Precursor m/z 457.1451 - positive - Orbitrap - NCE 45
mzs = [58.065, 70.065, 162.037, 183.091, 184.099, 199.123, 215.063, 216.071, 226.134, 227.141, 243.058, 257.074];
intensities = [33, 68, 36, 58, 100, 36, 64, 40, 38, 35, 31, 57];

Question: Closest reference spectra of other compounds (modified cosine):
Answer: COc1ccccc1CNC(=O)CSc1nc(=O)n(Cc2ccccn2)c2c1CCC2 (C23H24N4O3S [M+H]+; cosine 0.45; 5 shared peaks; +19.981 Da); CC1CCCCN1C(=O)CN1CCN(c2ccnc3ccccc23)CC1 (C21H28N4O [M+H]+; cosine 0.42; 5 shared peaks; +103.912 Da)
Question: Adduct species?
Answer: [M+H]+
Question: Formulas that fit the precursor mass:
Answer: C13H29Cl2F2N6O3P (-1.2 ppm), C23H25ClN4O2S (-1.9 ppm), C23H22ClF5N2 (-2.9 ppm), C12H22ClFN10O6 (-4.0 ppm), C12H29FN4O9S2 (+4.0 ppm); 158 CHNOPSFCl formulas within 5 ppm
Question: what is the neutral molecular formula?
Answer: C23H25ClN4O2S
Question: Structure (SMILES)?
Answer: COc1ccc(NC(=O)CSC2=NC3(CCN(C)CC3)N=C2c2ccccc2)cc1Cl
